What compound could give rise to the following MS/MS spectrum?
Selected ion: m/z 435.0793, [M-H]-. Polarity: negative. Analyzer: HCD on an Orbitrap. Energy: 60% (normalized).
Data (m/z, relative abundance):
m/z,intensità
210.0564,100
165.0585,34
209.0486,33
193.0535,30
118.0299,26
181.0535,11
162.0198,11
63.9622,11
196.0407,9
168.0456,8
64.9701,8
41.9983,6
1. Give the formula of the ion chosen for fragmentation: C20H20ClN2O5S-
2. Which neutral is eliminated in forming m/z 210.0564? C7H12ClNO3S
3. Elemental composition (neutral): C20H21ClN2O5S
4. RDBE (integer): 11
5. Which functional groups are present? carboxylic acid; amide; sulfonamide; benzene ring; aryl chloride
6. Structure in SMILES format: O=C(Nc1ccccc1C(=O)O)c1cc(S(=O)(=O)N2CCCCCC2)ccc1Cl
7. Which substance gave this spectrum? 2-[5-(Azepane-1-sulfonyl)-2-chloro-benzoylamino]-benzoic acid
